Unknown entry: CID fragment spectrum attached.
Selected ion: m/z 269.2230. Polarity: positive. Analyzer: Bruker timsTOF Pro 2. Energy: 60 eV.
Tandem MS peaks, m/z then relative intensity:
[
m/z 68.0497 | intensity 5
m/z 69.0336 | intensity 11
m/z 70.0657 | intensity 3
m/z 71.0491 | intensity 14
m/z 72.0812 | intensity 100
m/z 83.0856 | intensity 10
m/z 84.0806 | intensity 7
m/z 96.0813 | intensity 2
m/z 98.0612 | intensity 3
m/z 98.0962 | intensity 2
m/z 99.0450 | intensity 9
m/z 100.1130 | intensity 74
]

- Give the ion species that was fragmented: [M+H]+
- Which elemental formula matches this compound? C15H28N2O2
- Top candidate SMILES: CC1CCCN(C(C)(C)CNC(=O)C2CCOC2)C1
